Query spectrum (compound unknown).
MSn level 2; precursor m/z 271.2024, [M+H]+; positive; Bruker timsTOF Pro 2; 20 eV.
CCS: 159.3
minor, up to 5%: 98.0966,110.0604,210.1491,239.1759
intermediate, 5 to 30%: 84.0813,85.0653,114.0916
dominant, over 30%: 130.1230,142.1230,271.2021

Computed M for [M+H]+: 271.2024 - 1.0073 = 270.1951
The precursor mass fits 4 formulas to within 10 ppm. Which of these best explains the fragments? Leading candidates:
C14H26N2O3 +2.9 ppm, 100%
C12H23FN6 -6.3 ppm, 5%
C7H23FN8O2 +8.6 ppm, 54%
C14H26N2O3 is favoured by the fragmentation data (+2.9 ppm; RDBE 3).
Fragments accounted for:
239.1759 C13H23N2O2+, loss of methanol (CH4O)
142.1230 C8H16NO+, loss of C6H11NO2
130.1230 C7H16NO+, loss of C7H11NO2
114.0916 C6H12NO+, loss of C8H15NO2
110.0604 C6H8NO+, loss of C8H19NO2
85.0653 C5H9O+, loss of C9H18N2O2
84.0813 C5H10N+, loss of C9H17NO3; tetrahydropyridinium (piperidine type)
This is 3-ethoxy-1-(4-methoxypiperidine-4-carbonyl)piperidine (C14H26N2O3): CCOC1CCCN(C(=O)C2(OC)CCNCC2)C1
